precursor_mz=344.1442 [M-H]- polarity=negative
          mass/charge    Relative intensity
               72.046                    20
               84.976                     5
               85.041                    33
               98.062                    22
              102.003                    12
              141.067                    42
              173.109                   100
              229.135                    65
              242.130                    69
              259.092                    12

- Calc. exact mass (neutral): 345.1511
- MolecularFormula: C18H23N3O2S
- Fragment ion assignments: 242.130 C14H16N3O-; 229.135 C14H17N2O-; 173.109 C11H13N2-
- Annotated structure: CCC(=O)N1CSCC1C(=O)NCCc1c[nH]c2cc(C)ccc12
- What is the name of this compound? N-[2-(6-methyl-1H-indol-3-yl)ethyl]-3-propanoyl-1,3-thiazolidine-4-carboxamide
- Instrument: Bruker timsTOF Pro 2
- CE: 40 eV
- CCS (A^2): 175.9
